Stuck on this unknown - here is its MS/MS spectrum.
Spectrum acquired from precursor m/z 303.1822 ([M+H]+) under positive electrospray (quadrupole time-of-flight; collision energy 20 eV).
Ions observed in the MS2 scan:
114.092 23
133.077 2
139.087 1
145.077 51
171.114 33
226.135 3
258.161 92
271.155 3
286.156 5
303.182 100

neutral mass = 302.1743
precursor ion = C16H23N4O2+
fragments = 258.161 C15H20N3O+, 171.114 C8H15N2O2+, 145.077 C9H9N2+
neutral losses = CH3NO (formamide (or NH3 + CO)) to 258.161
formula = C16H22N4O2
rdbe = 8
groups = amide, methoxy, tertiary amine, benzene ring, pyrrolidine, imidazole
smiles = COCC1(C(N)=O)CCCN1Cc1nc2ccccc2n1C
